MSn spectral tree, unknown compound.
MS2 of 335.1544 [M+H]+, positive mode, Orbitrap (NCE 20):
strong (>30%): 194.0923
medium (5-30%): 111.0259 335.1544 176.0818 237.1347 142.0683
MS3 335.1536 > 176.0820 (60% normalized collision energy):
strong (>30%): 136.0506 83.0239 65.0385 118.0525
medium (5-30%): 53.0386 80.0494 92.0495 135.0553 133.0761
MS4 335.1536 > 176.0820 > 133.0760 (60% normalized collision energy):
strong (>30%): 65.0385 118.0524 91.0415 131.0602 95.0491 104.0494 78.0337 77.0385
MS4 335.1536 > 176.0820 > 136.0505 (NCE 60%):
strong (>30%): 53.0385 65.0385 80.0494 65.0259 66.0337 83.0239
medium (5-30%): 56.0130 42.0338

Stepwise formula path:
C16H23N4O2S+ -(C7H13NOS)-> C9H10N3O+ -(CHNO)-> C8H9N2+
C16H23N4O2S+ -(C7H13NOS)-> C9H10N3O+ -(C3H4)-> C6H6N3O+
Q: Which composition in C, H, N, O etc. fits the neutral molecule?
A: C16H22N4O2S
Q: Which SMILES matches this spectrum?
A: c1(C2CCCO2)cc(NC(=O)N(C)Cc2ccc(C)s2)n(C)n1
